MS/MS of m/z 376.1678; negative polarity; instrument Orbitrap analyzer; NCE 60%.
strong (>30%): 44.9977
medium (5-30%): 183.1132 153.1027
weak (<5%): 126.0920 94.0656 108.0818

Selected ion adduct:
[M+HCOO]-
Based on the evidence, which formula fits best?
C15H23F2N3O3
Fragment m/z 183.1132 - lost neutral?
C7H9F2NO3
SMILES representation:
CNC(=O)C12CCOCC1CN(C(=O)NC1CCC(F)(F)C1)C2
Q: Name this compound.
rac-(3aR,7aR)-N2-(3,3-difluorocyclopentyl)-N7a-methyl-octahydropyrano[3,4-c]pyrrole-2,7a-dicarboxamide
